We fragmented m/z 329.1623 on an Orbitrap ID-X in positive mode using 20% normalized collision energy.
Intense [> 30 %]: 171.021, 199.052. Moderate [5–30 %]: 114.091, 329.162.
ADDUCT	[M+H]+
FORMULA	C16H25ClN2O3
SMILES	CCOc1c(Cl)cc(CNCCN2CCOCC2)cc1OC
NAME	N-(3-chloro-4-ethoxy-5-methoxybenzyl)-2-(morpholin-4-yl)ethanamine
